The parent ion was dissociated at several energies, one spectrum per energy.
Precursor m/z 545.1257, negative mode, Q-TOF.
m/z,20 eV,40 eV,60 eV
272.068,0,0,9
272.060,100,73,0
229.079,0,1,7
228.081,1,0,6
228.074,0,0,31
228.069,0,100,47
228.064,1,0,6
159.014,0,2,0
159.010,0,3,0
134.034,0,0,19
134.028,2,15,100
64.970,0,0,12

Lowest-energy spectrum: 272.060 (C11H14NO5S-) on top. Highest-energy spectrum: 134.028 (C4H8NO2S-) on top.
{"adduct": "[2M-H]-", "fragments": "272.060 C11H14NO5S-; 228.069 C10H14NO3S-; 134.028 C4H8NO2S-; 64.970 HO2S-", "formula": "C11H15NO5S", "smiles": "Cc1cc(S(=O)(=O)N2CCC(C(=O)O)C2)c(C)o1"}
